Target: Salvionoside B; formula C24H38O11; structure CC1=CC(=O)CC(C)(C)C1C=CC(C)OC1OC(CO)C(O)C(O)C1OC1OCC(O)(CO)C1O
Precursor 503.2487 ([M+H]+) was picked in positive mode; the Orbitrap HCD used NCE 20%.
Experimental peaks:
133.1012 33
137.0961 9
149.1323 3
173.1323 2
191.1431 100
209.1538 46
